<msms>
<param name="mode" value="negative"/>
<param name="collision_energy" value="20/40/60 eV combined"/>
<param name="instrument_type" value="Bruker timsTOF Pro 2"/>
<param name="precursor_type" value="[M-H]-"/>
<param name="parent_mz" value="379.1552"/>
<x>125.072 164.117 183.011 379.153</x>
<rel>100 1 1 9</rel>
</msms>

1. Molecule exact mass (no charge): 380.1615
2. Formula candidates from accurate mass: C18H25ClN4O3 (+2.5 ppm), C11H27F2N4O6P (-3.0 ppm), C21H23F3O3 (+6.7 ppm); 99 CHNOPSFCl formulas within 10 ppm
3. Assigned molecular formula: C18H25ClN4O3
4. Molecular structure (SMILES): CC(C)Oc1ncc(C(=O)NC(C)(C)c2noc(C(C)(C)C)n2)cc1Cl
